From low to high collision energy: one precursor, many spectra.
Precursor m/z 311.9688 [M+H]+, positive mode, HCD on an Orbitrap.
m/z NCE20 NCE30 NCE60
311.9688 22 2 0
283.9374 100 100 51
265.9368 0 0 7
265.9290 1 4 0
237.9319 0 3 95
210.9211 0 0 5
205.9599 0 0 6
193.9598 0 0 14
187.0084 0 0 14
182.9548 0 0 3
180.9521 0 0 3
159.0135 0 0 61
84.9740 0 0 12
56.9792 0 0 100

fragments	283.9374 C10H7BrNO2S+; 237.9319 C9H5BrNS+; 187.0084 C10H5NOS+; 159.0135 C9H5NS+
formula	C12H10BrNO2S
smiles	CCOC(=O)c1csc(-c2ccccc2Br)n1
